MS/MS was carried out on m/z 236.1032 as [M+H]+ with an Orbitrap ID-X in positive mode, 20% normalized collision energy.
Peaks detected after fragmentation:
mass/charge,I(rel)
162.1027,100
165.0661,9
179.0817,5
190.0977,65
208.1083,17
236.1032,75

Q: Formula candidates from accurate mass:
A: C11H13N3O3 (+1.0 ppm), C8H14FN3O4 (-3.9 ppm), C6H14ClN7O (+4.6 ppm); 4 CHNOPSFCl formulas within 5 ppm
Q: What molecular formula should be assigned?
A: C11H13N3O3
Q: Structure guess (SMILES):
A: CN1CCN(c2cccc(C(=O)O)n2)CC1=O
